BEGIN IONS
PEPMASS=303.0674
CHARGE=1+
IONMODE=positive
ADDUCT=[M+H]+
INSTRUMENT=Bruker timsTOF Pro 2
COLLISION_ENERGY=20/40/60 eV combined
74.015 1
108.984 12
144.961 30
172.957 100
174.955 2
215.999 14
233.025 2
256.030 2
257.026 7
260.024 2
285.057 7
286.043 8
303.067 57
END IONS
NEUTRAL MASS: 302.0589
PRECURSOR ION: C13H17Cl2N2O2+
FRAGMENTS: 215.999 C9H8Cl2NO+, 172.957 C7H3Cl2O+, 144.961 C6H3Cl2+
FORMULA: C13H16Cl2N2O2
RDBE: 6
GROUPS: amide, alcohol, secondary amine, benzene ring, piperazine, aryl chloride
SMILES: O=C(c1c(Cl)cccc1Cl)N1CCNC(CCO)C1
